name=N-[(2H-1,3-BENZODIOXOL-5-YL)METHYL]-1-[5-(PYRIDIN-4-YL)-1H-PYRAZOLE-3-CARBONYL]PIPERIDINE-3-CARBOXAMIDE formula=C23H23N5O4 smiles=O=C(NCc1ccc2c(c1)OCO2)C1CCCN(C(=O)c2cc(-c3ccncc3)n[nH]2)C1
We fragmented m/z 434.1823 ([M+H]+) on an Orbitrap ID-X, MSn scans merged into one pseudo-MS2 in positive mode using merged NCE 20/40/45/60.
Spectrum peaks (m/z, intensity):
Product m/z, INTENSITY, Ion
434.182, 100, C23H24N5O4+
190.061, 86, 
135.044, 86, C8H7O2+
116.049, 80, C8H6N+
89.038, 74, C7H5+
172.051, 63, C9H6N3O+
51.023, 43, C4H3+
263.139, 32, C14H19N2O3+
77.038, 29, C6H5+
63.023, 28, C5H3+
144.044, 27, C9H6NO+
95.049, 12, C6H7O+
105.033, 9, C7H5O+
79.054, 9, C6H7+
84.081, 7, C5H10N+
105.045, 4, C6H5N2+
